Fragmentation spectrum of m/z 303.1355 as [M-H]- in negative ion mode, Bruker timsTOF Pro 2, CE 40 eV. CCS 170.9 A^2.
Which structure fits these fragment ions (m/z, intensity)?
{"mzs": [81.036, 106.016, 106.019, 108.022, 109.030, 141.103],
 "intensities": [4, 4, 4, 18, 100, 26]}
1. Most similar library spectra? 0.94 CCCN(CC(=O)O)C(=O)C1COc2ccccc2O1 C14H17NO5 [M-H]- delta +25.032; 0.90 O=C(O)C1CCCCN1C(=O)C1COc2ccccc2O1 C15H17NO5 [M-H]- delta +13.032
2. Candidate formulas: C16H20N2O4 (+1.5 ppm), C12H24F3O3P (+4.1 ppm), C11H21ClN6O2 (+4.4 ppm), C16H21ClN4 (-8.9 ppm); 29 CHNOPSFCl formulas within 10 ppm
3. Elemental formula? C16H20N2O4
4. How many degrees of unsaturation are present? 8
5. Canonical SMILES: NC(=O)CN(C(=O)C1COc2ccccc2O1)C1CCCC1
6. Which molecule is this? 2-[N-cyclopentyl-1-(2,3-dihydro-1,4-benzodioxin-2-yl)formamido]acetamide
